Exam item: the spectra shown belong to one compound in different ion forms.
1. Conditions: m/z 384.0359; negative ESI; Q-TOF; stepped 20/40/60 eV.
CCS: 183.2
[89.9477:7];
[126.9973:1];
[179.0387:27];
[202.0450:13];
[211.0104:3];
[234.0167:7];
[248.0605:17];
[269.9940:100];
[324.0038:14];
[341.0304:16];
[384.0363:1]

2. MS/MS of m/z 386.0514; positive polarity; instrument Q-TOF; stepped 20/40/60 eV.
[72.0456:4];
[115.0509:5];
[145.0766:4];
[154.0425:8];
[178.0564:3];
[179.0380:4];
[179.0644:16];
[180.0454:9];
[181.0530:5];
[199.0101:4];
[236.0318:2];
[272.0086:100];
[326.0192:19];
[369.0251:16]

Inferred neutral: 385.0432 from 384.0359 as [M-H]-, 385.0441 from 386.0514 as [M+H]+
FORMULA	C14H16ClN5O2S2
FRAGMENTS	from the [M-H]- precursor, 341.0304 C13H14ClN4OS2-, 324.0038 C13H11ClN3OS2-, 269.9940 C10H9ClN3S2-, 234.0167 C10H8N3S2-, 202.0450 C10H8N3S-
SMILES	Cc1cc(C)c(Nc2nnc(SCCC(=O)NC(N)=O)s2)c(Cl)c1
